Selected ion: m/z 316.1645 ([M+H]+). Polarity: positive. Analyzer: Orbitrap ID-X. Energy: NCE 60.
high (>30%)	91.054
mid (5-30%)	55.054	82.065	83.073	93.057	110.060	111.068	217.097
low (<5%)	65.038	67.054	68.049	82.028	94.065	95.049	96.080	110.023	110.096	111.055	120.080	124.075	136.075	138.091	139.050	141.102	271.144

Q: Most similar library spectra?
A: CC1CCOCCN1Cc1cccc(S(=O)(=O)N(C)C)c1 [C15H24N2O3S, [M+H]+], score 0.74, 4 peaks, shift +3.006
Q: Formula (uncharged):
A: C17H21N3O3
Q: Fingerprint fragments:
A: 91.054 = benzyl/tropylium
Q: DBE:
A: 9
Q: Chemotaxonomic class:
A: Carboxylic acids and derivatives / Amino acids, peptides, and analogues
Q: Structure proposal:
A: NC(=O)C1CCN(C2CC(=O)N(Cc3ccccc3)C2=O)CC1
